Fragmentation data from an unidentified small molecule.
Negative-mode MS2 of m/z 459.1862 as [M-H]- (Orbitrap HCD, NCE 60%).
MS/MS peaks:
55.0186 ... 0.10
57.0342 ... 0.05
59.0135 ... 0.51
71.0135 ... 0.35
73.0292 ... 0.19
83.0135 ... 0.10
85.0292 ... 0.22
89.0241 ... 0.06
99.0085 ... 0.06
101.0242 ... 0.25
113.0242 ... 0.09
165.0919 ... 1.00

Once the [M-H]- adduct is accounted for, M = 459.1862 + 1.0073 = 460.1935 Da.
At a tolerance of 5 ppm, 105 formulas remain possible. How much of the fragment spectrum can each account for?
C15H33N4O10P +0.1 ppm, 100%
C26H34ClO3P +0.1 ppm, 100%
C20H27F3N4O5 +0.3 ppm, 100%
C18H24N10O5 +0.8 ppm, 100%
C21H32O11 -2.1 ppm, 100%
Fragment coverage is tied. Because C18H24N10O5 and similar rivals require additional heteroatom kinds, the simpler C21H32O11 is chosen (-2.1 ppm; RDBE 6).
Fragment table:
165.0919 C10H13O2-, loss of C11H18O9
101.0242 C4H5O3-, loss of C17H26O8
85.0292 C4H5O2-, loss of C17H26O9
83.0135 C4H3O2-, loss of C17H28O9
73.0292 C3H5O2-, loss of C18H26O9
71.0135 C3H3O2-, loss of C18H28O9
59.0135 C2H3O2-, loss of C19H28O9; acetate or sugar cross-ring ion
Substructures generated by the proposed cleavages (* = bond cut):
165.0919 *OC(C)CCc1ccc(O)cc1
101.0242 *C1OCC(*)(O)C1O
73.0292 *CC(*)(O)CO
71.0135 *CC(*)(O)CO
Identify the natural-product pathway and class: Shikimates and Phenylpropanoids; Phenylethanoids (C6-C2)
Which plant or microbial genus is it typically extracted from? Betula
Verdict: CC(CCc1ccc(O)cc1)OC1OC(COC2OCC(O)(CO)C2O)C(O)C(O)C1O (formula C21H32O11).
Stereochemistry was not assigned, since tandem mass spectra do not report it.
